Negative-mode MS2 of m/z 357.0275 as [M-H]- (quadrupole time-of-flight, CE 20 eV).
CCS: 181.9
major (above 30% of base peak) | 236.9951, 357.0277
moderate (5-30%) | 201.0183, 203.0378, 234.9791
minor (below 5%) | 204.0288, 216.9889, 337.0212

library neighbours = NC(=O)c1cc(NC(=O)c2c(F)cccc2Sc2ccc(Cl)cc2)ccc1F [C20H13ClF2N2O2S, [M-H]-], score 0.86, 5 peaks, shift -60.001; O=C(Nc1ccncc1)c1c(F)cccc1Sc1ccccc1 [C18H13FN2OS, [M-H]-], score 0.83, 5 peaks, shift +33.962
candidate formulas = C18H12ClFN2OS (+1.4 ppm), C7H15Cl2F3N6OS (-2.6 ppm), C16H5F3N4O3 (+9.5 ppm); 161 CHNOPSFCl formulas within 10 ppm
formula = C18H12ClFN2OS
fragments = 337.0212 C18H10ClN2OS-; 236.9951 C12H7ClFS-; 234.9791 C12H5ClFS-; 216.9889 C12H6ClS-; 201.0183 C12H6FS-
neutral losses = FH (hydrogen fluoride) to 337.0212
smiles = O=C(Nc1ccncc1)c1c(F)cccc1Sc1ccc(Cl)cc1
